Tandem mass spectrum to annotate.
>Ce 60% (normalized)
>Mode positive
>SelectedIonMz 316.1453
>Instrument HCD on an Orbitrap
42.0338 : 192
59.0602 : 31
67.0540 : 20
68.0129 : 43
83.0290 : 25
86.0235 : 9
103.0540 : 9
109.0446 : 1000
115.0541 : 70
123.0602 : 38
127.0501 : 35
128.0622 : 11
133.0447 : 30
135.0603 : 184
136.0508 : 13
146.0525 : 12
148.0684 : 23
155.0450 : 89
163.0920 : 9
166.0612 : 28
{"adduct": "[M+H]+", "neutral_mass": "315.1383", "precursor_ion": "C17H19FN3O2+", "fragments": "135.0603 C9H8F+; 133.0447 C9H6F+; 123.0602 C8H8F+; 115.0541 C9H7+; 109.0446 C7H6F+; 68.0129 C3H2NO+; 42.0338 C2H4N+", "diagnostic_ions": "109.0446 = fluorobenzyl", "formula": "C17H18FN3O2", "rdbe": "10", "groups": "amide; methoxy; benzene ring; pyrrolidine; pyrimidine; aryl fluoride", "smiles": "COc1cc(C(=O)N2CCCC2Cc2ccc(F)cc2)ncn1"}
